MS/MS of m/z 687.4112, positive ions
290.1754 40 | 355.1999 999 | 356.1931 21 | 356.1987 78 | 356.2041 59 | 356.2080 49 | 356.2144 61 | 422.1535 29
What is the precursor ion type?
[2M+Na]+
What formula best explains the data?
C19H28N2O3
Annotate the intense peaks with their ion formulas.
355.1999 C19H28N2NaO3+; 290.1754 C17H24NO3+
RDBE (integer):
7
Compound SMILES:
CCC1OCCCC1C(=O)NCc1ccccc1N1CCOCC1
MS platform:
Bruker timsTOF Pro 2
CE:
40 eV
Collision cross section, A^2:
267.2
